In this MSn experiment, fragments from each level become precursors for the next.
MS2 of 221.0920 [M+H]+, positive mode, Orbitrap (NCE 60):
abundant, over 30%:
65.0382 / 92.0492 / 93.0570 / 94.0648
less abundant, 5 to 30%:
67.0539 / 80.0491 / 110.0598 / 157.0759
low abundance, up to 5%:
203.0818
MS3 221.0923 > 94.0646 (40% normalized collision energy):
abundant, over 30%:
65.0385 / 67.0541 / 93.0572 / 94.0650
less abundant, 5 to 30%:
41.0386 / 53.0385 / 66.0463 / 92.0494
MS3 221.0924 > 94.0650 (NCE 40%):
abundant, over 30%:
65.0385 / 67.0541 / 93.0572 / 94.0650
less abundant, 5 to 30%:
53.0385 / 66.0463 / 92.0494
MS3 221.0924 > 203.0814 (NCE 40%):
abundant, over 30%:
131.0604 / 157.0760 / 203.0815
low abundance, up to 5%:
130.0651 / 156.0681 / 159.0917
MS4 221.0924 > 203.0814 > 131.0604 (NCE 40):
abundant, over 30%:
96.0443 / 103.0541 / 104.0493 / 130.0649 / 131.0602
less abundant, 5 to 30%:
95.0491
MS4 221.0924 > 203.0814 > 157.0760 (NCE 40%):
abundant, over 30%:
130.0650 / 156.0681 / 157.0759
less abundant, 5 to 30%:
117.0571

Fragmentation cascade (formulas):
C11H13N2O3+ -(C5H5NO3)-> C6H8N+
C11H13N2O3+ -(C5H5NO3)-> C6H8N+
C11H13N2O3+ -(H2O)-> C11H11N2O2+ -(C3H4O2)-> C8H7N2+
C11H13N2O3+ -(H2O)-> C11H11N2O2+ -(CH2O2)-> C10H9N2+
Neutral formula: C11H12N2O3
Deduced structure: O=C(O)C1CC(=O)N(Cc2cccnc2)C1
